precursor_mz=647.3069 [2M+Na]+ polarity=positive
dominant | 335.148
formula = C17H20N4O2
fragments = 335.148 C17H20N4NaO2+
instrument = Bruker timsTOF Pro 2
collision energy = 40 eV
ccs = 249.1
